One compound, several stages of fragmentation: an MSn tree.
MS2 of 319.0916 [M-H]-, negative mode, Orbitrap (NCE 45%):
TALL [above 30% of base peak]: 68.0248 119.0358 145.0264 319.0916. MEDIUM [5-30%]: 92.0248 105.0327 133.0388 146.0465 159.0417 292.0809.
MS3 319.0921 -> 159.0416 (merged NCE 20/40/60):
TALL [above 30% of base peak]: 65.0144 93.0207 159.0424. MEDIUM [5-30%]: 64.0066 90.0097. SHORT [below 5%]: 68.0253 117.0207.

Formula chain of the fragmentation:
C14H10F3N6- -(C8H7F3)-> C6H3N6-
formula: C14H11F3N6
smiles: FC(F)(F)c1cccc(CNc2cc(-n3cncn3)ncn2)c1
